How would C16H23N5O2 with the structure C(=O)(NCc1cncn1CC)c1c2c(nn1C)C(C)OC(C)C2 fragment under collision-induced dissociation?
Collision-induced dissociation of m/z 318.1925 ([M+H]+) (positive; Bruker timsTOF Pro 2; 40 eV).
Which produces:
318.1930:4 300.1825:6 274.1671:7 210.1244:4 193.0990:10 175.0876:5 152.0828:11 149.0720:39 109.0770:100 97.0770:12 81.0456:23
CCS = 186.8
